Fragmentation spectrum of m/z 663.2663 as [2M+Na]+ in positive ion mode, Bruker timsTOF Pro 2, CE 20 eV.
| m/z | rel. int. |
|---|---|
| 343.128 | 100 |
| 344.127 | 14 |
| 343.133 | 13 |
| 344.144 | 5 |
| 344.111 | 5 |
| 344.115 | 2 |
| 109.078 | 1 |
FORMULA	C16H20N2O5
GROUPS	carboxylic acid; amide; benzene ring
NAME	3-[1-(3-carbamoylphenyl)-N-[(oxolan-2-yl)methyl]formamido]propanoic acid
SMILES	NC(=O)c1cccc(C(=O)N(CCC(=O)O)CC2CCCO2)c1
